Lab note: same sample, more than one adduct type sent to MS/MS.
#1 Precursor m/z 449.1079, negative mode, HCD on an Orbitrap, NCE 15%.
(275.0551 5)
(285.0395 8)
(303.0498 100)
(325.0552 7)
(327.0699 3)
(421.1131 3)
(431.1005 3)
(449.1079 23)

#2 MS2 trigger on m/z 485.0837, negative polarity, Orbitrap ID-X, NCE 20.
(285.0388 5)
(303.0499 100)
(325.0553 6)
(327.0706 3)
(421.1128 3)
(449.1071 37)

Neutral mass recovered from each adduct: 450.1152 from 449.1079 as [M-H]-; 450.1143 from 485.0837 as [M+Cl]-.
State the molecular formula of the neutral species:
C21H22O11
Main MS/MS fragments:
from the [M-H]- precursor, 325.0552 C14H13O9-, 303.0498 C15H11O7-, 285.0395 C15H9O6-, 275.0551 C14H11O6-
Assigned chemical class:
Flavonoids / Flavonoid glycosides
NP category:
Shikimates and Phenylpropanoids; Flavonoids; Dihydroflavonols
Connectivity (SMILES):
CC1OC(Oc2cc(O)c3c(c2)OC(c2ccc(O)c(O)c2)C(O)C3=O)C(O)C(O)C1O
Compound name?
Taxifolin 7-O-rhamnoside
